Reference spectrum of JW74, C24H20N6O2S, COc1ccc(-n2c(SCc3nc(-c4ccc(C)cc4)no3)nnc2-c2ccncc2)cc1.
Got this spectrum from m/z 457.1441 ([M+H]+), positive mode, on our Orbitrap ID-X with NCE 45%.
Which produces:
79.042	7	C5H5N+
105.045	100
106.029	5
131.060	6	C8H7N2+
132.056	53
151.021	14
165.024	8
241.043	6
283.065	7	C14H11N4OS+
284.073	6
297.081	13	C15H13N4OS+
325.075	7
